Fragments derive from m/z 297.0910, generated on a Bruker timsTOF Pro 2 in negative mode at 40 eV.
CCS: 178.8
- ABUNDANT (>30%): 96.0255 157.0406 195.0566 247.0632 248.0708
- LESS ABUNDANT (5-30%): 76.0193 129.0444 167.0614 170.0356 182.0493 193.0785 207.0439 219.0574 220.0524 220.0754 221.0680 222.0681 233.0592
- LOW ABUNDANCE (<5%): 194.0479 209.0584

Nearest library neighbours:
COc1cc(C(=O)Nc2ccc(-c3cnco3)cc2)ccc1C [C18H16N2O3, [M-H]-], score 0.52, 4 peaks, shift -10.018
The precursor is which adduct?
[M-H]-
From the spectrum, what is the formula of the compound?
C14H11FN6O
Please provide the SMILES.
c1(F)cnccc1C(=O)Nc1ccc(Cc2nnn[nH]2)cc1
